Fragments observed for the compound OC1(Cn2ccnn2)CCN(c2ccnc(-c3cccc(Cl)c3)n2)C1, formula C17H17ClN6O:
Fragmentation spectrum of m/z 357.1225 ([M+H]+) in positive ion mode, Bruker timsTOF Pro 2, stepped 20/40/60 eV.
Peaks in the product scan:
{155.0611, 10} (C10H7N2+)|{189.0221, 7} (C10H6ClN2+)|{190.0300, 8}|{218.0489, 13} (C11H9ClN3+)|{219.0562, 8}|{232.0643, 12} (C12H11ClN3+)|{246.0801, 5} (C13H13ClN3+)|{272.0957, 100} (C15H15ClN3+)|{288.0907, 8} (C15H15ClN3O+)|{289.0969, 5}|{329.1176, 9}|{357.1229, 63} (C17H18ClN6O+).
CCS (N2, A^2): 185.5
